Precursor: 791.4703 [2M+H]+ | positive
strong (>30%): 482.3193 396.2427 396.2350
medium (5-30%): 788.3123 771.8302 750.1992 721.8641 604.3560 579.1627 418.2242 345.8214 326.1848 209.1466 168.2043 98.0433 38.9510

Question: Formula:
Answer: C22H29N5O2
Question: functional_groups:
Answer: methoxy, urea, benzene ring, piperidine, pyrimidine
Question: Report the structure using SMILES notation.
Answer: COc1ccnc(NC2CCN(C(=O)NC(c3ccccc3)C3CCC3)CC2)n1
Question: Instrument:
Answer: Bruker timsTOF Pro 2
Question: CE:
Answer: 20 eV
Question: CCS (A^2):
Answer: 275.6
